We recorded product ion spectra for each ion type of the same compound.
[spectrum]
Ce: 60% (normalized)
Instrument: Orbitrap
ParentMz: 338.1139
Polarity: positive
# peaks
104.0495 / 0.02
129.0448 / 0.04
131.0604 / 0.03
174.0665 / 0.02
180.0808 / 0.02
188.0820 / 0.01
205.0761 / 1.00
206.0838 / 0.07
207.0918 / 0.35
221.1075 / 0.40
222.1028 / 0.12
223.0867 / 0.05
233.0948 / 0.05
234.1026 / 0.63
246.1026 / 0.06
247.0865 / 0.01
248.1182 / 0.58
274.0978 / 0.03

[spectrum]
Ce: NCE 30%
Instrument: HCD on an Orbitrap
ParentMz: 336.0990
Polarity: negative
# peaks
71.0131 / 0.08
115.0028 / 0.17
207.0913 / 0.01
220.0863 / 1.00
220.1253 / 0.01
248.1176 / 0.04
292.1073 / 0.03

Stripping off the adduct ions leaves 337.1066 from 338.1139 as [M+H]+; 337.1063 from 336.0990 as [M-H]-.
{"formula": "C18H15N3O4", "fragments": "from the [M+H]+ precursor, 248.1182 C16H14N3+, 234.1026 C15H12N3+, 222.1028 C14H12N3+, 207.0918 C14H11N2+, 205.0761 C14H9N2+", "smiles": "c1ccc2c(NC(CC(=O)O)C(=O)O)nc(-c3ccccc3)nc2c1"}
